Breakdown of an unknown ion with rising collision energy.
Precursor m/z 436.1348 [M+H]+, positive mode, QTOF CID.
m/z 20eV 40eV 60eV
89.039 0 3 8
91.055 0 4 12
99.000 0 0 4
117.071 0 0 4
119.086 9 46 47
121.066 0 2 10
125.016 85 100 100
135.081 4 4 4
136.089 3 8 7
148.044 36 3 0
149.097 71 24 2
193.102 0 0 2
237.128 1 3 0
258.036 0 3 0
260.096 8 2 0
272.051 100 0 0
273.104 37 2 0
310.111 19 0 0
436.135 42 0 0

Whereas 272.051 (C12H15ClNO2S+) is the most intense fragment under gentle conditions, 125.016 (C7H6Cl+) prevails under harsh ones.
- Annotate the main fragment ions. 310.111 C15H20NO4S+; 272.051 C12H15ClNO2S+; 149.097 C10H13O+; 148.044 C5H10NO2S+; 125.016 C7H6Cl+; 119.086 C9H11+; 91.055 C7H7+
- Deduce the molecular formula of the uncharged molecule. C22H26ClNO4S
- Report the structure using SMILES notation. Cc1cc(C)c(OCC(=O)N(Cc2cccc(Cl)c2)C2CCS(=O)(=O)C2)c(C)c1
- Record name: N-[(3-chlorophenyl)methyl]-N-(1,1-dioxo-1lambda6-thiolan-3-yl)-2-(2,4,6-trimethylphenoxy)acetamide
